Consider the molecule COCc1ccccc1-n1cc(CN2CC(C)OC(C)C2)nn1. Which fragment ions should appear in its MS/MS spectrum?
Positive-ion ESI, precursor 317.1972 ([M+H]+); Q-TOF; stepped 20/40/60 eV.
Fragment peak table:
> 257.1656 1.00
> 144.0818 0.66
> 128.1080 0.45
> 317.1976 0.33
> 142.0663 0.25
> 130.0659 0.24
> 115.0551 0.23
> 143.0734 0.17
